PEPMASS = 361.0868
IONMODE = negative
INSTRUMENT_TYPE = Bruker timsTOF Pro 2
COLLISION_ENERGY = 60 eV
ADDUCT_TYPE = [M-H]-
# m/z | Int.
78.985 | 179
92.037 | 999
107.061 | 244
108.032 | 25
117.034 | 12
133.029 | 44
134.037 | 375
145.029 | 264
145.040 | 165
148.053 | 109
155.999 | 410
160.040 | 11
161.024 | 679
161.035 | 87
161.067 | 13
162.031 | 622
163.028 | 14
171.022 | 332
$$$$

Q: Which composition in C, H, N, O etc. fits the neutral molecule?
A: C17H18N2O5S
Q: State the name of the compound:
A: N-(4-methanesulfonylpyridin-2-yl)-6-methoxy-3,4-dihydro-2H-1-benzopyran-3-carboxamide
Q: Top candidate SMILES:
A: COc1ccc2c(c1)CC(C(=O)Nc1cc(S(C)(=O)=O)ccn1)CO2
